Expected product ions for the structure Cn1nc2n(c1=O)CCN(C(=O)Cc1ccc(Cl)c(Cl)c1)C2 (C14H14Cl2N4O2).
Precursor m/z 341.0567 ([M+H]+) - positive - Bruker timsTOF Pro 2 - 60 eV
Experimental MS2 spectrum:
158.977	100
132.961	2
124.009	3
123.001	15
112.051	47
89.040	3
CCS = 163.9
